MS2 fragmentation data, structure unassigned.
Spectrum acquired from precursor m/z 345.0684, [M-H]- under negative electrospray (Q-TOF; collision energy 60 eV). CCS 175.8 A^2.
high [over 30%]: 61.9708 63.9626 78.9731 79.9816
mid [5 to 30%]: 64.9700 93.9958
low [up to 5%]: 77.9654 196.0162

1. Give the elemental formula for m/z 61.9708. NOS-
2. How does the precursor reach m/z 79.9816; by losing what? C14H16ClNO2
3. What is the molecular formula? C14H19ClN2O4S
4. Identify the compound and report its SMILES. COc1cc(Cl)ccc1C(=O)N1CCCC(CS(N)(=O)=O)C1
5. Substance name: [1-(4-chloro-2-methoxybenzoyl)piperidin-3-yl]methanesulfonamide
